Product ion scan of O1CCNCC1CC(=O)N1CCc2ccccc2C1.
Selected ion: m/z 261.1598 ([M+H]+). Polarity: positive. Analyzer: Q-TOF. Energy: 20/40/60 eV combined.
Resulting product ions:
**Strong (>30%)** 200.108 [C13H14NO+]
**Medium (5-30%)** 105.070 [C8H9+] / 117.070 [C9H9+] / 132.081 [C9H10N+] / 134.097 [C9H12N+] / 172.113 [C12H14N+] / 261.161 [C15H21N2O2+]
**Weak (<5%)** 86.061 [C4H8NO+] / 96.045 [C5H6NO+] / 115.055 [C9H7+] / 128.070 [C6H10NO2+] / 130.066 [C9H8N+] / 170.097 [C12H12N+]
